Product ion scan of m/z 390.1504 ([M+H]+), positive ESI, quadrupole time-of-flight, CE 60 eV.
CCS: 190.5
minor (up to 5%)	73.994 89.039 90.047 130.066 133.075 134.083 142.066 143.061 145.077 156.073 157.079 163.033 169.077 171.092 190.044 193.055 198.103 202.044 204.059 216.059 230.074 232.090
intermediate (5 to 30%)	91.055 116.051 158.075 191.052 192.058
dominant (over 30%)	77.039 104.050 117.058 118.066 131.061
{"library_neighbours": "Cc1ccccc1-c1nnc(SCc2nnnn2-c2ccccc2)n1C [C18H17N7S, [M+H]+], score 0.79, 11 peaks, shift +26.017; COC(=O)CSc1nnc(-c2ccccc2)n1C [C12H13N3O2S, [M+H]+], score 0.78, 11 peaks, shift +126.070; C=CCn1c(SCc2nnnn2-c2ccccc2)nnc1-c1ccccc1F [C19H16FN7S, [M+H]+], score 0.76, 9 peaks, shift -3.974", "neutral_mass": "389.1423", "formula": "C20H19N7S", "fragments": "216.059 C11H10N3S+, 192.058 C9H10N3S+, 191.052 C9H9N3S+, 91.055 C7H7+, 77.039 C6H5+", "diagnostic_ions": "77.039 = phenyl", "smiles": "C=CCn1c(SCc2nnnn2-c2ccccc2)nnc1-c1ccccc1C"}
